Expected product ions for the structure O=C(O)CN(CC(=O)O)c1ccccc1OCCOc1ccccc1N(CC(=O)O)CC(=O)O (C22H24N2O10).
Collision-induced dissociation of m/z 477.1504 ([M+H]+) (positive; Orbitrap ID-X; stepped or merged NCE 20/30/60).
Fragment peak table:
strong (>30%): 164.1072 149.0835
medium (5-30%): 148.0756 134.0599 136.0756 146.0601 122.0599 193.0738
weak (<5%): 135.0679 160.0759 162.0916 178.0500 204.0658 180.0657 120.0444 431.1468
